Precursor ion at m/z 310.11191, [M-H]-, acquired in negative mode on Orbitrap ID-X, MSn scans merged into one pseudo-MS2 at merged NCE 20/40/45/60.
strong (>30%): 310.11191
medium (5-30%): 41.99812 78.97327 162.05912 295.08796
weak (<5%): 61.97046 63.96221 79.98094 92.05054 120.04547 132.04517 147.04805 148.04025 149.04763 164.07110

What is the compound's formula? C15H21NO4S
Structure, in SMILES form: COc1ccc(C(=O)NS(=O)(=O)C2CCCCC2)c(C)c1
